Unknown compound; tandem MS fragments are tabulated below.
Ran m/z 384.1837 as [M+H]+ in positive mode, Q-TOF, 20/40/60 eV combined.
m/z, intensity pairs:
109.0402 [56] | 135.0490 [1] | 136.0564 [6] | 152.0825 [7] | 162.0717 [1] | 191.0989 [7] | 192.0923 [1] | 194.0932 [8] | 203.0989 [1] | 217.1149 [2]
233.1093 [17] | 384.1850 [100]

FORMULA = C20H22FN5O2
SMILES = Cc1nn(-c2ccccc2F)c(C)c1C1COCCN1C(=O)c1ccnn1C
NAME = 3-[1-(2-fluorophenyl)-3,5-dimethyl-1H-pyrazol-4-yl]-4-(1-methyl-1H-pyrazole-5-carbonyl)morpholine
